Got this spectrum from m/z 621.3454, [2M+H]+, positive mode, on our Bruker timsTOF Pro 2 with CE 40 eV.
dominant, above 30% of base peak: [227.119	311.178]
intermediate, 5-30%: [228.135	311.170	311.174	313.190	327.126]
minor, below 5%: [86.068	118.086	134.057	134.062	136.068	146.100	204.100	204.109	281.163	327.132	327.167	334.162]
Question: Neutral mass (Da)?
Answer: 310.1681
Question: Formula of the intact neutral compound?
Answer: C19H22N2O2
Question: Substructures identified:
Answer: amide, aniline nitrogen, benzene ring
Question: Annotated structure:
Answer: CN(C(=O)c1cccc(NC2CCOCC2)c1)c1ccccc1
